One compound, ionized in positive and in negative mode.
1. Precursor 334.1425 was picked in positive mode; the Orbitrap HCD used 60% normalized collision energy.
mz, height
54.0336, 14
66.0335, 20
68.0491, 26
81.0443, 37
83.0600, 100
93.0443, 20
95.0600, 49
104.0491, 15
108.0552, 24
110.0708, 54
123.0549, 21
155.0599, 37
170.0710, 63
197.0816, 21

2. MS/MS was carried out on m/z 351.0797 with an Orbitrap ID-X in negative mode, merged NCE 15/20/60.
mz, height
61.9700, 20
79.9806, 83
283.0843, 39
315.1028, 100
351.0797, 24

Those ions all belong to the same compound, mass 316.1087 from 334.1425 as [M+NH4]+; 316.1103 from 351.0797 as [M+Cl]-.
Chemical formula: C13H20N2O5S. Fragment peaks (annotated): from the [M+Cl]- precursor, 315.1028 C13H19N2O5S-. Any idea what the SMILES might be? CCC1(NC(=O)c2cc(S(N)(=O)=O)c(C)o2)CCOCC1.
